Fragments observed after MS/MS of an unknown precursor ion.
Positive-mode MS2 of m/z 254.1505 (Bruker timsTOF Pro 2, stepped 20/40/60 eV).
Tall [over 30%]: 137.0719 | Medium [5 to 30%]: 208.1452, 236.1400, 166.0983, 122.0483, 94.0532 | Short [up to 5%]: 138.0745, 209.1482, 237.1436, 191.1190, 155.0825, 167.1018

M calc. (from [M+H]+): 254.1505 - 1.0073 = 253.1432 Da
My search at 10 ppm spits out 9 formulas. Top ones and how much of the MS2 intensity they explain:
C9H20FN3O4 -2.2 ppm, 26%
C12H19N3O3 +2.3 ppm, 95%
C10H24NO4P -4.2 ppm, 79%
C10H16FN7 -7.5 ppm, 84%
Second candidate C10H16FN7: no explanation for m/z 236.1400. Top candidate C12H19N3O3: C12H18N3O2+.
Highest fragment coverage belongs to C12H19N3O3, which deviates by +2.3 ppm and has RDBE 5.
Subformula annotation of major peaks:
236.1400 C12H18N3O2+, loss of water (H2O)
208.1452 C11H18N3O+, loss of formic acid (or H2O + CO) (CH2O2)
166.0983 C8H12N3O+, loss of C4H8O2
137.0719 C7H9N2O+, loss of C5H11NO2
122.0483 C6H6N2O+, loss of C6H14NO2
Cleavage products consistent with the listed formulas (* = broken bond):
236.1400 *C(=O)C(C)(C)CNC(=O)c1cc(C(C)C)[nH]n1
208.1452 *C(C)(C)CNC(=O)c1cc(C(C)C)[nH]n1
166.0983 *CNC(=O)c1cc(C(C)C)[nH]n1
137.0719 *C(=O)c1cc(C(C)C)[nH]n1
Compound: 2,2-dimethyl-3-{[5-(propan-2-yl)-1H-pyrazol-3-yl]formamido}propanoic acid. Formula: C12H19N3O3. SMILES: [nH]1nc(C(=O)NCC(C)(C)C(=O)O)cc1C(C)C.
